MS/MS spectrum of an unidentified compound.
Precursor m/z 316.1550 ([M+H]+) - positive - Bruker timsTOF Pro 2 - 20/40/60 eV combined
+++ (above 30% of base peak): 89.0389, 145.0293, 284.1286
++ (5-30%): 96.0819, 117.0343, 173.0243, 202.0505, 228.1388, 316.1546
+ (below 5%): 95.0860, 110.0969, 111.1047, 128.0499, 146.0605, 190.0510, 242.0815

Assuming [M+H]+, what neutral mass results? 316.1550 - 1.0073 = 315.1477 Da.
A 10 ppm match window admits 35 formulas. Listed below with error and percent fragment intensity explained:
C11H21N7O2S -0.1 ppm, 100%
C18H21NO4 +2.1 ppm, 100%
C16H23F2NOS +2.8 ppm, 73%
C12H22N5O3P +5.4 ppm, 70%
C11H18FN7O3 +7.0 ppm, 70%
Tie-break: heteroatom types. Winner C18H21NO4 (+2.1 ppm, RDBE 9); runner-up C11H21N7O2S needs more element kinds.
The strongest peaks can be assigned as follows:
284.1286 C17H18NO3+, loss of methanol (CH4O)
228.1388 C15H18NO+, loss of C3H4O3
202.0505 C11H8NO3+, loss of C7H14O
173.0243 C10H5O3+, loss of C8H17NO
145.0293 C9H5O2+, loss of C9H17NO2
117.0343 C8H5O+, loss of C10H17NO3
96.0819 C6H10N+, loss of C12H12O4
Assign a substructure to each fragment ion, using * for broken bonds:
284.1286 *C1CCN(C(=O)c2cc3ccccc3c(=O)o2)CC1(C)C
173.0243 *C(=O)c1cc2ccccc2c(=O)o1
145.0293 *c1cc2ccccc2c(=O)o1
What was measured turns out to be COC1CCN(C(=O)c2cc3ccccc3c(=O)o2)CC1(C)C, i.e. C18H21NO4.
